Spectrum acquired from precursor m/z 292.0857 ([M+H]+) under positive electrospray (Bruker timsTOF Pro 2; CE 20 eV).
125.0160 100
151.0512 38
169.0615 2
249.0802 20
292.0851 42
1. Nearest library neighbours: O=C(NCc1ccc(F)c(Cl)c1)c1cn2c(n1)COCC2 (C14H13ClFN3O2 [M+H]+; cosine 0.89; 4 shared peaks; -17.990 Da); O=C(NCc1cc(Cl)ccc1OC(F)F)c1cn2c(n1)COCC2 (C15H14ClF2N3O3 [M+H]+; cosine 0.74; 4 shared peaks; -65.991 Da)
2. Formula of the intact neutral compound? C14H14ClN3O2
3. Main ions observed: 125.0160 C7H6Cl+
4. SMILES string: C1OCCn2cc(C(=O)NCc3ccc(Cl)cc3)nc21
5. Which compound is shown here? N-[(4-chlorophenyl)methyl]-5H,6H,8H-imidazo[2,1-c][1,4]oxazine-2-carboxamide
